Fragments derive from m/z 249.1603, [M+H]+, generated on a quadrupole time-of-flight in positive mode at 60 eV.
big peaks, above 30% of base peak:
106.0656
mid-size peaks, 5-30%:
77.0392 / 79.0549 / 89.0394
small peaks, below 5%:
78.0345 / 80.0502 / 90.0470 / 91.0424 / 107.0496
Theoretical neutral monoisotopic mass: 248.1525. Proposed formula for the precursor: C14H21N2O2+. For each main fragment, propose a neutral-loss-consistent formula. 106.0656 C7H8N+, 79.0549 C6H7+, 77.0392 C6H5+. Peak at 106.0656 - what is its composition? C7H8N+. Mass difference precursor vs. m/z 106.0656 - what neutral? C7H13NO2. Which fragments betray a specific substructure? 77.0392 = phenyl. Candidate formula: C14H20N2O2. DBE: 6. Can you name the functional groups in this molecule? amide, tertiary amine, benzene ring. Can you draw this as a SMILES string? CC1COCCN(Cc2ccc(C(N)=O)cc2)C1.
